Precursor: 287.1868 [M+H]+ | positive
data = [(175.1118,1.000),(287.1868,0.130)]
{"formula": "C16H22N4O", "fragments": "175.1118 C12H15O+", "groups": "amide; benzene ring", "smiles": "CCn1cnnc1NC(=O)c1ccc(C(C)(C)CC)cc1", "name": "N-(4-ethyl-4H-1,2,4-triazol-3-yl)-4-(2-methylbutan-2-yl)benzamide", "instrument": "Orbitrap ID-X", "collision_energy": "30% (normalized)"}
